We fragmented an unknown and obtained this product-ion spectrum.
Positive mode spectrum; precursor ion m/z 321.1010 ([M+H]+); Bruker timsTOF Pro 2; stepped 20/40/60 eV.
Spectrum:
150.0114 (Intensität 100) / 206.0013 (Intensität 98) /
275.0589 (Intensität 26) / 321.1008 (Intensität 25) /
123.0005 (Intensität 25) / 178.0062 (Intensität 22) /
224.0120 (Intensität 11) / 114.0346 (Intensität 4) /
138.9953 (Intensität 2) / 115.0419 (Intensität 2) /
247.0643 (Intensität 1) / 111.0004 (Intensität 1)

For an [M+H]+ ion, the uncharged species has mass 321.1010 - 1.0073 = 320.0937 Da.
Accurate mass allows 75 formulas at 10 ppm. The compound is C16H17ClN2O3 (+3.0 ppm, 9 rings plus double bonds).
The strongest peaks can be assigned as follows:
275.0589 C14H12ClN2O2+, loss of ethanol (C2H6O)
206.0013 C10H5ClNO2+, loss of C6H13NO
178.0062 C9H5ClNO+, loss of C7H13NO2
150.0114 C8H5ClN+, loss of C8H13NO3
114.0346 C8H4N+, loss of C8H14ClNO3
Confirmed: CCOC1(C)CN(C(=O)c2coc(-c3ccccc3Cl)n2)C1 (C16H17ClN2O3).
